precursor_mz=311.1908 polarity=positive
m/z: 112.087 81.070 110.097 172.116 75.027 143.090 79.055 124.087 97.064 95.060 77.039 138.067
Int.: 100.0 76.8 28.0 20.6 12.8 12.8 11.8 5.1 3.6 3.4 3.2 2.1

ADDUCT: [M+H]+
CANDIDATE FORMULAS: C15H26N4OS (+2.6 ppm), C13H31N2O2PS (-2.8 ppm), C13H28FN2O3P (+4.4 ppm), C12H30N4OS2 (-8.3 ppm); 21 CHNOPSFCl formulas within 10 ppm
FORMULA: C15H26N4OS
FRAGMENTS: 172.116 C9H18NS+; 112.087 C5H10N3+; 110.097 C7H12N+; 81.070 C6H9+; 75.027 C3H7S+
SMILES: CCSC1CCCCC1NCC(=O)Nc1cc(C)nn1C
INSTRUMENT: Bruker timsTOF Pro 2
COLLISION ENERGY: 40 eV
CCS: 179.0
